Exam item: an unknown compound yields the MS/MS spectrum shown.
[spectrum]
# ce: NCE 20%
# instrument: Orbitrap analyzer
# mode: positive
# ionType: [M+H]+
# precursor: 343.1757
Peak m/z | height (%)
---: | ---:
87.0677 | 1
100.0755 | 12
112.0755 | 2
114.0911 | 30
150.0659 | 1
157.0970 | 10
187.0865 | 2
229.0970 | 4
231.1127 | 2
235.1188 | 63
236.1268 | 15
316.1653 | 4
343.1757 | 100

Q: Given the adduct [M+H]+, what is the neutral mass? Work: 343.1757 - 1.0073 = 342.1684 Da.
Candidates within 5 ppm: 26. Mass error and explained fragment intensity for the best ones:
C12H23N8O2P +0.8 ppm, 97%
C18H22N4O3 -2.2 ppm, 100%
C11H19FN10O2 +2.3 ppm, 97%
C9H24FN8O3P -2.6 ppm, 99%
C10H24ClFN8O2 -3.1 ppm, 99%
Fragment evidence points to C18H22N4O3; deviation -2.2 ppm, 10 rings plus double bonds.
Key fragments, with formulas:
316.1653 C17H22N3O3+, loss of hydrogen cyanide (CHN)
235.1188 C11H15N4O2+, loss of C7H8O
229.0970 C13H13N2O2+, loss of C5H10N2O
114.0911 C6H12NO+, loss of C12H11N3O2
100.0755 C5H10NO+, loss of C13H13N3O2; methylene-morpholinium
Product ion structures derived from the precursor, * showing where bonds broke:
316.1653 *c1nc(COc2ccccc2C)oc1NCCN1CCOCC1
235.1188 *Cc1nc(C#N)c(NCCN2CCOCC2)o1
229.0970 *CCNc1oc(COc2ccccc2C)nc1*
114.0911 *CCN1CCOCC1
Formula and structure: C18H22N4O3; Cc1ccccc1OCc1nc(C#N)c(NCCN2CCOCC2)o1
